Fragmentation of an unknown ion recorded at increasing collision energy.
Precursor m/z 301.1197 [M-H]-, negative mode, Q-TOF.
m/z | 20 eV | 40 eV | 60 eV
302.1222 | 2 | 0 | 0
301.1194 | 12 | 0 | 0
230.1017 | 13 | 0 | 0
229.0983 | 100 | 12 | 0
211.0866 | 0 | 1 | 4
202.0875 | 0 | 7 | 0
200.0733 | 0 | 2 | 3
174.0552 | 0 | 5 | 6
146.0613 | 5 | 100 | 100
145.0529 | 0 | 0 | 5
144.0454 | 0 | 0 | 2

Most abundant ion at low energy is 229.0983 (C13H13N2O2-); at high energy it is 146.0613 (C9H8NO-).
- Assign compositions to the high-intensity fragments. 229.0983 C13H13N2O2-; 146.0613 C9H8NO-
- what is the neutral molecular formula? C16H18N2O4
- Top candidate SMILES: O=C(O)CCN(C(=O)c1ccc2c(c1)CCC(=O)N2)C1CC1
